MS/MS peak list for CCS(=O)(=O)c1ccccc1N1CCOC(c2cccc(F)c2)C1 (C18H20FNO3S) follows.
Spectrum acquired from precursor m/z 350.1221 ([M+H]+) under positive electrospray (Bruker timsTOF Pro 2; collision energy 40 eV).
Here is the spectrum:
strong (>30%): 109.0457 124.0223 212.0830 213.0943 305.0892 306.0962
medium (5-30%): 140.0174 242.0446
